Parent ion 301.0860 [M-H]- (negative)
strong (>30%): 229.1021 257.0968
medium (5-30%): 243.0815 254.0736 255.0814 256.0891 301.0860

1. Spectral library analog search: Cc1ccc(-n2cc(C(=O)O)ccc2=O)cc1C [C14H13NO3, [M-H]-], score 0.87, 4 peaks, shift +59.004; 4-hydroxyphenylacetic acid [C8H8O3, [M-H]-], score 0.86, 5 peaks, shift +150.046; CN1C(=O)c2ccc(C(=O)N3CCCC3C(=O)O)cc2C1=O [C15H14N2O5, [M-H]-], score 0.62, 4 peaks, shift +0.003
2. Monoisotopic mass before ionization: 302.0943
3. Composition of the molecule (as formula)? C20H14O3
4. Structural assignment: O=C(O)c1ccccc1C(=O)c1ccc2c3c(cccc13)CC2
5. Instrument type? Orbitrap ID-X, MSn scans merged into one pseudo-MS2
6. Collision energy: NCE 20/30/40/60 merged
